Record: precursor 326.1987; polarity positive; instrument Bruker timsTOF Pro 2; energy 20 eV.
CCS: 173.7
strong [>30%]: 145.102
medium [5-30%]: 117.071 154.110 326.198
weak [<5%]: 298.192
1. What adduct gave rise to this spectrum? [M+H]+
2. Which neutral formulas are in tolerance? C14H31NO5S (-2.7 ppm), C10H25ClFN9 (+2.7 ppm), C18H23N5O (+3.6 ppm), C14H28FNO6 (+4.2 ppm); 19 CHNOPSFCl formulas within 10 ppm
3. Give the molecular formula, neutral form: C18H23N5O
4. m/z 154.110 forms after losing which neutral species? C12H12O
5. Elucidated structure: c1(C2CCCN(C(=O)C3(c4ccccc4C)CCC3)C2)nnn[nH]1
6. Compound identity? 1-[1-(2-methylphenyl)cyclobutanecarbonyl]-3-(1H-1,2,3,4-tetrazol-5-yl)piperidine
